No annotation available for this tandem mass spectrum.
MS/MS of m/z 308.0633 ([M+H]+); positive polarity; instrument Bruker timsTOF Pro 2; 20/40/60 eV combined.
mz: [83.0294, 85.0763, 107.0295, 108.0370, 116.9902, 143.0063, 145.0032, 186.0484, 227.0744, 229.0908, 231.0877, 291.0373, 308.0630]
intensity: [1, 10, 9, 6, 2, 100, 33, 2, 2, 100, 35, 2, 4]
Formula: C11H15ClFN3O2S
Smiles: c1(CN2CCN(S(N)(=O)=O)CC2)c(F)cccc1Cl
